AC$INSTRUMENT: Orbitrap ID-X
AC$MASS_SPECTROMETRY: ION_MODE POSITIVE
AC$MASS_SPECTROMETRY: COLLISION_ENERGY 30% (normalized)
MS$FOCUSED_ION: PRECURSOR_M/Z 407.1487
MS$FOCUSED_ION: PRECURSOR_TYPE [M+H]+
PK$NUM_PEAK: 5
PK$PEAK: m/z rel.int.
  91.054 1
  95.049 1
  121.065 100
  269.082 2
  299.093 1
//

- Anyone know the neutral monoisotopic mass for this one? 406.1416
- Possible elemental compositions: C24H22O6 (-0.5 ppm), C16H24ClFN4O5 (-1.2 ppm), C17H20ClFN8O (-4.5 ppm); 82 CHNOPSFCl formulas within 5 ppm
- Formula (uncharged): C24H22O6
- Which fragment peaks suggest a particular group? 121.065 = methoxybenzyl
- Name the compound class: Coumarins and derivatives
- Structure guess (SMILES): COc1ccc(COc2cc3oc(=O)c4cc(C(C)O)ccc4c3cc2OC)cc1
- Compound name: Palomid 529
